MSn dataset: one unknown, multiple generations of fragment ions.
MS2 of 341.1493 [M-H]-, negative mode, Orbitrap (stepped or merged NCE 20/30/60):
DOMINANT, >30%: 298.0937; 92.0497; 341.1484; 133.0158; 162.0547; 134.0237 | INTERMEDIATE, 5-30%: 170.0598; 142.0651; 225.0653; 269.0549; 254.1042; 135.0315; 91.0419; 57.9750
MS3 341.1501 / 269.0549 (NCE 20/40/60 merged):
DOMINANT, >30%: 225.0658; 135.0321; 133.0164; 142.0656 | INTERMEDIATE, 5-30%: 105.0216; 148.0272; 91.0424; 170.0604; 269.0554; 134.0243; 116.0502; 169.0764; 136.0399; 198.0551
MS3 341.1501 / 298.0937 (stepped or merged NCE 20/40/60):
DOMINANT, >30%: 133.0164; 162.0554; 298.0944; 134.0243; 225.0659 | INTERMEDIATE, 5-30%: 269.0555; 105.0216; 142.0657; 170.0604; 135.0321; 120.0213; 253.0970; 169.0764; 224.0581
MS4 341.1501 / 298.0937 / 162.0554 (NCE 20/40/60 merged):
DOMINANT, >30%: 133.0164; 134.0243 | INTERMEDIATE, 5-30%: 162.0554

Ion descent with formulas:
C19H21N2O4-, minus C5H12 gives C14H9N2O4-
C19H21N2O4-, minus C3H7 gives C16H14N2O4-, minus C7H6NO2 gives C9H8NO2-
Q: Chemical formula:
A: C19H22N2O4
Q: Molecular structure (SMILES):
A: CCOc1cc(C=NNc2ccccc2C(=O)O)ccc1OC(C)C
